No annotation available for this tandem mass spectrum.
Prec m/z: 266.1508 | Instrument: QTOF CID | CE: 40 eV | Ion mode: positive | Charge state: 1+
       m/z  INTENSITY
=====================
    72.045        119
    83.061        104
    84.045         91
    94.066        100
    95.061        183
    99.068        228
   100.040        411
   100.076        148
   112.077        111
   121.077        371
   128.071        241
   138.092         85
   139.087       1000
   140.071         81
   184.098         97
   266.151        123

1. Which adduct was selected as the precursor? [M+H]+
2. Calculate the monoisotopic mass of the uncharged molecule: 265.1426
3. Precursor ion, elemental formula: C13H20N3O3+
4. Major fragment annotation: 139.087 C7H11N2O+, 128.071 C6H10NO2+, 121.077 C7H9N2+, 100.040 C4H6NO2+, 99.068 C5H9NO+
5. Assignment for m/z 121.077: C7H9N2+
6. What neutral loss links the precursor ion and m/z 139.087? C6H9NO2
7. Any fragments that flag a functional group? 100.076 = methylene-morpholinium
8. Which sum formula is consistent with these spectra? C13H19N3O3
9. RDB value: 6
10. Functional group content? lactone, tertiary amine, morpholine, pyrazole
11. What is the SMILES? Cc1cnn(CC2CN(C3CCOC3=O)CCO2)c1
